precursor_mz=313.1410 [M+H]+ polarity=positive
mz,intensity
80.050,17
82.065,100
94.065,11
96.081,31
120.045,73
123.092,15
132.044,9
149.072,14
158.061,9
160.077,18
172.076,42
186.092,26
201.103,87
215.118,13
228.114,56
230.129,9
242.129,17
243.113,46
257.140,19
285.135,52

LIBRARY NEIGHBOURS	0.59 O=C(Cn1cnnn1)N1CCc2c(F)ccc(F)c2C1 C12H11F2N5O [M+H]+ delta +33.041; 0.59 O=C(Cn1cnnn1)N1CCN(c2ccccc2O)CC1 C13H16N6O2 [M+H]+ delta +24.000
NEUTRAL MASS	312.1335
FORMULA	C15H16N6O2
SMILES	n1ncn(CC(=O)N2CCC(c3nc4ccccc4o3)CC2)n1
NAME	1-[4-(1,3-benzoxazol-2-yl)piperidin-1-yl]-2-(1H-1,2,3,4-tetrazol-1-yl)ethan-1-one
INSTRUMENT	Bruker timsTOF Pro 2
COLLISION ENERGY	20/40/60 eV combined
CCS	165.8
